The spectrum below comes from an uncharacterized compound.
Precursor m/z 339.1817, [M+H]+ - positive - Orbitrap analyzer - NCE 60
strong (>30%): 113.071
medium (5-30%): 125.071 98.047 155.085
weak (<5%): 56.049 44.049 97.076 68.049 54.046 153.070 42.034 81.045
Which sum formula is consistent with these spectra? C19H22N4O2. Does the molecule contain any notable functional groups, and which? methoxy, urea, benzene ring, pyrazole. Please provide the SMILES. COc1nn(C)cc1CNC(=O)NC(C)c1cccc2ccccc12.
